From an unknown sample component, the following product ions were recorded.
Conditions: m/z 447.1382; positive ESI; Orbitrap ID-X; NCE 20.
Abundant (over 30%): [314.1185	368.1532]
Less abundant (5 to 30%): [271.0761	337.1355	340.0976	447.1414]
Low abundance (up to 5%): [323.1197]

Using [M+H]+, the arithmetic 447.1382 - 1.0073 gives 446.1309 Da for M.
Within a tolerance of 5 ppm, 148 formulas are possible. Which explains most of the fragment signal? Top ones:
C19H28Cl2N4O2S -0.2 ppm, 100%
C18H22N8O2S2 +0.5 ppm, 100%
C22H23FN2O5S -0.6 ppm, 100%
Both C22H23FN2O5S and C18H22N8O2S2 annotate the same product ions, yet the formula is C22H23FN2O5S (-0.6 ppm, RDBE 12).
Working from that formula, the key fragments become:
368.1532 C21H21FN2O3+, loss of CH3O2S
337.1355 C20H18FN2O2+, loss of C2H6O3S
323.1197 C19H16FN2O2+, loss of C3H8O3S
Here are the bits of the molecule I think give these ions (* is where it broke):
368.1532 *N(CCO)c1cc2oc(-c3ccc(F)cc3)c(C(=O)NC)c2cc1C1CC1
337.1355 *CN(*)c1cc2oc(-c3ccc(F)cc3)c(C(=O)NC)c2cc1C1CC1
323.1197 *N(*)c1cc2oc(-c3ccc(F)cc3)c(C(=O)NC)c2cc1C1CC1
Molecule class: 2-arylbenzofuran flavonoids
Identified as Nesbuvir (C22H23FN2O5S); SMILES: CNC(=O)c1c(-c2ccc(F)cc2)oc2cc(N(CCO)S(C)(=O)=O)c(C3CC3)cc12
